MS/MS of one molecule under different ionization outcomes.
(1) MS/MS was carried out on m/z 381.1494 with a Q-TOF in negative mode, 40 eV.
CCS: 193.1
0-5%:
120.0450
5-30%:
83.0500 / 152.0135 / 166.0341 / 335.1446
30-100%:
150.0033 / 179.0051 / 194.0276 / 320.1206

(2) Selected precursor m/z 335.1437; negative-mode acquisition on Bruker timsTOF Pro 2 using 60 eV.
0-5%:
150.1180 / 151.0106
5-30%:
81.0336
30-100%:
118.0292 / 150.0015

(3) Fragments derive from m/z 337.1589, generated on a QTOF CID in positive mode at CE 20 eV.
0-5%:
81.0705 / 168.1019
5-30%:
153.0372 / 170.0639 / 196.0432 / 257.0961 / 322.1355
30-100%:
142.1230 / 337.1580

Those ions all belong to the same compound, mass 336.1512 from 381.1494 as [M+HCOO]-, 336.1510 from 335.1437 as [M-H]-, 336.1516 from 337.1589 as [M+H]+.
Formula: C17H24N2O3S
Fragments: from the [M-H]- precursor, 151.0106 C7H5NOS-, 150.0015 C7H4NOS-, 81.0336 C5H5O-
Smiles: CS(=O)c1ccc(CNC(=O)N2CCOC3(CCCC3)C2)cc1
